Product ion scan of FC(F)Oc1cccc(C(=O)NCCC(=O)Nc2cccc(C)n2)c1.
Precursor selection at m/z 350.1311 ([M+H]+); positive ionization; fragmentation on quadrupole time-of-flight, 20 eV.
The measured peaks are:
n  ProductMz  Abundance (%)  Ion
1  109.076  61.3  C6H9N2+
2  145.076  2.7  C9H9N2+
3  163.087  76.9  C9H11N2O+
4  171.026  14.2  C8H5F2O2+
5  200.052  10.4  C9H8F2NO2+
6  242.063  39.7  C11H10F2NO3+
7  350.131  100.0  C17H18F2N3O3+
